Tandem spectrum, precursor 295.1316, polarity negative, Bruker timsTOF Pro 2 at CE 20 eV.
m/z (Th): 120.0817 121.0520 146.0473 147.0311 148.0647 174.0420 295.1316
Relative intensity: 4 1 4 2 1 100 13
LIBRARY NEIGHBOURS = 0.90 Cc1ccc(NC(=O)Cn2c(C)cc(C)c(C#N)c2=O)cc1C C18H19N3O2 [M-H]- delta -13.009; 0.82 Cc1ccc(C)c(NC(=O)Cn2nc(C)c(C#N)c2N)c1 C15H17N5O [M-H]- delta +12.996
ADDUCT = [M-H]-
CANDIDATE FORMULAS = C15H16N6O (+1.1 ppm), C14H26ClFOS (+4.0 ppm), C20H18F2 (+4.1 ppm); 29 CHNOPSFCl formulas within 10 ppm
FORMULA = C15H16N6O
PRECURSOR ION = C15H15N6O-
FRAGMENTS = 174.0420 C7H4N5O-; 146.0473 C6H4N5-; 120.0817 C8H10N-
RDBE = 11
SMILES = CCc1ccccc1NC(=O)CNc1nccn2cnnc12
